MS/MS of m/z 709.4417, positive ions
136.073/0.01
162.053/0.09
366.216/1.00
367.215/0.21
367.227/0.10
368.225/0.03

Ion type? [2M+Na]+
Anyone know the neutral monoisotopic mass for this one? 343.2260
So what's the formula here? C20H29N3O2
What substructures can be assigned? amide; lactam; tertiary amine; benzene ring
What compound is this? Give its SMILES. CC1CN(Cc2ccccc2)CCCN1C(=O)CCN1CCCC1=O
Instrument: Bruker timsTOF Pro 2
Energy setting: 60 eV
Collision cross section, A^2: 261.5
